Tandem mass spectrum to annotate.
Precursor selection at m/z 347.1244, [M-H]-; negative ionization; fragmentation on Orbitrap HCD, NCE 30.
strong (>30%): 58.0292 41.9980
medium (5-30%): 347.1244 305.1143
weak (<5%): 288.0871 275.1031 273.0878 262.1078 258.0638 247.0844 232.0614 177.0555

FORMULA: C17H20N2O6
SMILES: COC(=O)C1=C(C)NC(=O)N(C(C)=O)C1c1ccc(OC)c(OC)c1
